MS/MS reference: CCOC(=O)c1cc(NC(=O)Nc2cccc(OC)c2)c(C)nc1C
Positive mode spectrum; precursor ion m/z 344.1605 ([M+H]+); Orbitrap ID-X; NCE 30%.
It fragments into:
124.075 (37) [C7H10NO+]
193.061 (18) [C9H9N2O3+]
221.092 (100) [C11H13N2O3+]
344.160 (8) [C18H22N3O4+]
